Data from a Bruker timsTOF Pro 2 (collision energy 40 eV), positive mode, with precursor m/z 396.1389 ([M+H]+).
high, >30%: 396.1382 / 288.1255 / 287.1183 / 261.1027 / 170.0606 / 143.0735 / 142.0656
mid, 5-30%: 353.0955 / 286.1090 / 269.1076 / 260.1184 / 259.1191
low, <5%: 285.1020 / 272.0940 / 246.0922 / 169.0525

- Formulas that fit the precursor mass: C16H16F3N7O2 (-0.3 ppm), C21H21N3O3S (+3.2 ppm), C13H25N5O5S2 (+4.8 ppm), C17H25Cl2F2N3O (-6.7 ppm), C18H23ClFN5S (-7.7 ppm); 137 CHNOPSFCl formulas within 10 ppm
- Deduce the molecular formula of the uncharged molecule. C21H21N3O3S
- Main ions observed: 353.0955 C19H17N2O3S+; 288.1255 C19H16N2O+; 287.1183 C19H15N2O+; 286.1090 C19H14N2O+; 261.1027 C17H13N2O+; 170.0606 C11H8NO+; 143.0735 C10H9N+; 142.0656 C10H8N+
- Which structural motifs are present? amide, sulfonamide, benzene ring, pyridine
- Give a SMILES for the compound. Cc1cc(C(=O)N2CCc3ccc(S(=O)(=O)N(C)C)cc32)c2ccccc2n1
